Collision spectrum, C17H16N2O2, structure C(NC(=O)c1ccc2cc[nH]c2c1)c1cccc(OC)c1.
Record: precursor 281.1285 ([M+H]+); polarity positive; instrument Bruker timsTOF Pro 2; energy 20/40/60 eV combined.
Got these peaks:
Mass,Abund
65.039,36
77.039,122
78.047,113
89.039,24
91.055,388
106.042,49
116.050,104
118.066,132
121.065,1000
144.045,358
281.129,305
CCS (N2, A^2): 169.2
